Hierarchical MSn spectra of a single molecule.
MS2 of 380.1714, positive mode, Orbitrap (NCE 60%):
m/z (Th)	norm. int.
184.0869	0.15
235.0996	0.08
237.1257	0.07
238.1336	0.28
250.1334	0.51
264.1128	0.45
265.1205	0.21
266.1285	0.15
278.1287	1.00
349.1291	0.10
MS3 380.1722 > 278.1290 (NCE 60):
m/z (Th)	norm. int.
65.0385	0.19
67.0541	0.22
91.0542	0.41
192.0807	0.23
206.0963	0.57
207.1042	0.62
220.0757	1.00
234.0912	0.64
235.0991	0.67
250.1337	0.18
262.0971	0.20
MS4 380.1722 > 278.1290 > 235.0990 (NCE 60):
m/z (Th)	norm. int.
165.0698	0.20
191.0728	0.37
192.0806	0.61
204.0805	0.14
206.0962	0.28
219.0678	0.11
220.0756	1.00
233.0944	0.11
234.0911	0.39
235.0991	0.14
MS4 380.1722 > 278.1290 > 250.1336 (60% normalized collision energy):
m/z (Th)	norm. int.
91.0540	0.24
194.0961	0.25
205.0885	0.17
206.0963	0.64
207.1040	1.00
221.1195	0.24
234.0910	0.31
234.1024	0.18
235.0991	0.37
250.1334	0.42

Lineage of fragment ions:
C20H22N5O3+ -(C3H6N2O2)-> C17H16N3O+ -(CH3N2)-> C16H13NO+
C20H22N5O3+ -(C3H6N2O2)-> C17H16N3O+ -(CO)-> C16H16N3+
adduct	[M+H]+
formula	C20H21N5O3
smiles	N(C(=O)Cn1c2c(c(=O)n3nc(-c4cccc(C)c4)cc13)CCC2)C(=O)NC
